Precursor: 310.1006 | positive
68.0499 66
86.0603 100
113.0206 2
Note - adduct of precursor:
[M+H]+
Calc. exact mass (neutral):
309.0925
Possible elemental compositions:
C15H17FNO3P (+1.0 ppm), C14H13F2N3O3 (+2.7 ppm), C12H13ClFN7 (+9.1 ppm); 48 CHNOPSFCl formulas within 10 ppm
What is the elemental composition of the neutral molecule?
C14H13F2N3O3
Anyone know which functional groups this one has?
amide, alcohol, benzene ring, pyrrolidine, aryl fluoride
Structure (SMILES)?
CC(=O)N1CC(O)CC1c1nc(-c2ccc(F)c(F)c2)no1
Instrument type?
Bruker timsTOF Pro 2
Which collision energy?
60 eV
Collision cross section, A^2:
166.5
